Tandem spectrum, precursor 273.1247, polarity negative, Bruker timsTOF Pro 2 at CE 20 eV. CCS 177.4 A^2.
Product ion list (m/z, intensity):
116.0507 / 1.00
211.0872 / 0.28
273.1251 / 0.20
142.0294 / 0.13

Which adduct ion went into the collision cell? [M-H]-. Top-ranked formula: C15H18N2O3. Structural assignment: COC1CC(CO)N(C(=O)Cc2ccc(C#N)cc2)C1.
